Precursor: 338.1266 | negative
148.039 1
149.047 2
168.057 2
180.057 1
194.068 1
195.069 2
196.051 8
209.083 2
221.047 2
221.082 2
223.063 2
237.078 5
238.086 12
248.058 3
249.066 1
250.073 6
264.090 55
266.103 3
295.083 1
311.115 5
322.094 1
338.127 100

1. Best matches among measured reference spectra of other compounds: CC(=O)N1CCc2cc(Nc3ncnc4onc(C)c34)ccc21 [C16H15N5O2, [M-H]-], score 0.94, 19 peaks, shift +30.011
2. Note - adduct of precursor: [M-H]-
3. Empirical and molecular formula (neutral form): C17H17N5O3
4. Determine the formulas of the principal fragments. 311.115 C16H15N4O3-, 264.090 C14H10N5O-, 250.073 C13H8N5O-, 237.078 C13H9N4O-
5. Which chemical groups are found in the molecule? amide; methoxy; aniline nitrogen; benzene ring; pyrimidine
6. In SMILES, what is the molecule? COCC(=O)N1CCc2cc(Nc3ncnc4onc(C)c34)ccc21
7. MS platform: Bruker timsTOF Pro 2
8. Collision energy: 20/40/60 eV combined
9. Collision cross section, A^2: 186.3
